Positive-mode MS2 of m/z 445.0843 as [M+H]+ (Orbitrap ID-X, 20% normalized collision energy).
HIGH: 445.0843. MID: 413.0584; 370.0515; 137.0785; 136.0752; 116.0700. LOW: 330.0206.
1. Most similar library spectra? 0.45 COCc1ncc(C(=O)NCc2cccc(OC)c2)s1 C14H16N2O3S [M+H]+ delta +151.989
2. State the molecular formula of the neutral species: C15H21IN6O2
3. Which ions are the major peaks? 413.0584 C14H18IN6O+; 370.0515 C13H17IN5+; 330.0206 C10H13IN5+; 116.0700 C5H10NO2+
4. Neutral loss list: CH4O (methanol) to 413.0584
5. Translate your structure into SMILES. O(C)C(=O)NC(C)CNc1nccc(-c2cn(C(C)C)nc2I)n1
